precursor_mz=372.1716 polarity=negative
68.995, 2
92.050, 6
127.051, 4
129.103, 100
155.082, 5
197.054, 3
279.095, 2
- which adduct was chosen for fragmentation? [M-H]-
- Candidate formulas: C15H24F5N3O2 (0.0 ppm), C16H33Cl2NO4 (+0.6 ppm), C14H29ClFN3O5 (+2.4 ppm), C20H24FN3O3 (-3.5 ppm); 34 CHNOPSFCl formulas within 5 ppm
- Elemental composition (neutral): C20H24FN3O3
- Formula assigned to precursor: C20H23FN3O3-
- Which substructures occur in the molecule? amide; urea; benzene ring; aryl fluoride
- Best-matching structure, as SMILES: CCCNC(=O)C(C)NC(=O)NCc1cccc(Oc2ccccc2F)c1
- MS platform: Orbitrap ID-X
- CE: NCE 30%
